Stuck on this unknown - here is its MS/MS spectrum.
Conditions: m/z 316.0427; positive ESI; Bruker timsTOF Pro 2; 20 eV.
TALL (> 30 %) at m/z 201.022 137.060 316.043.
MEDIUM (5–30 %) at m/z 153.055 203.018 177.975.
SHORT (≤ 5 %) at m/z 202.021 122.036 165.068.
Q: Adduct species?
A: [M+H]+
Q: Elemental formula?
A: C11H13N3O4S2
Q: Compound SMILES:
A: COc1ccc(S(=O)(=O)Nc2nnc(C)s2)cc1OC
